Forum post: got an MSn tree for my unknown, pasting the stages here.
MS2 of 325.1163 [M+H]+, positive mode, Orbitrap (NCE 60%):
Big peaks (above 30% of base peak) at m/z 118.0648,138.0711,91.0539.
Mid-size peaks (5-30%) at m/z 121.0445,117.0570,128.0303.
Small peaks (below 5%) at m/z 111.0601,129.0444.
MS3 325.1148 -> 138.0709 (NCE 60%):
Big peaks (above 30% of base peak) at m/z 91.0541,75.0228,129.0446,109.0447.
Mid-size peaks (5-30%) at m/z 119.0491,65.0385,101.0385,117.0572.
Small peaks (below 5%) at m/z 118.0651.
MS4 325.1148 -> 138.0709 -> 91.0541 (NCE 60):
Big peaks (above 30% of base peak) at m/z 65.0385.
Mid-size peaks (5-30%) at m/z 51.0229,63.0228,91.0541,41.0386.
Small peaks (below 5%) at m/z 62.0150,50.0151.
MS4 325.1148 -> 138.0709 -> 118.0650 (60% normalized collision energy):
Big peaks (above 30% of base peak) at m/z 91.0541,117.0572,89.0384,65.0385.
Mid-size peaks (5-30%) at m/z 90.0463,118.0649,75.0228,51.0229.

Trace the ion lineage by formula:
C16H16F3N2O2+ -(C8H7F2NO2)-> C8H9FN+ -(CH2FN)-> C7H7+
C16H16F3N2O2+ -(C8H7F2NO2)-> C8H9FN+ -(FH)-> C8H8N+
FORMULA	C16H15F3N2O2
SMILES	c1ccc(F)c(NC(=O)NCC(OC)c2cccc(F)c2)c1F
